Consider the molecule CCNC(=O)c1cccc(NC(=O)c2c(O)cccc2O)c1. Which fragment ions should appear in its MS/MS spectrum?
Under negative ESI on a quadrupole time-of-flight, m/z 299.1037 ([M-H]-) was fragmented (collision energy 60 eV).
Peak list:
65.004 7
91.019 100 C6H3O-
135.009 13 C7H3O3-
